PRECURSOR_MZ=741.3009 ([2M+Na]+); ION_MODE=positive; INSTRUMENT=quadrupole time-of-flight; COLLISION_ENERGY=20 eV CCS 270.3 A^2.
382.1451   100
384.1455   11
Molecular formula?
C20H25NO3S
Write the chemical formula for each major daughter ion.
382.1451 C20H25NNaO3S+
Degrees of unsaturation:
9
